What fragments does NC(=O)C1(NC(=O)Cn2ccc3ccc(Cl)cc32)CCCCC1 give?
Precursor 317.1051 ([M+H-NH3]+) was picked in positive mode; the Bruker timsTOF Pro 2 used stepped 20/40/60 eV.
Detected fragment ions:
tall	164.027
medium	128.050 289.110
short	101.039 102.047 110.097
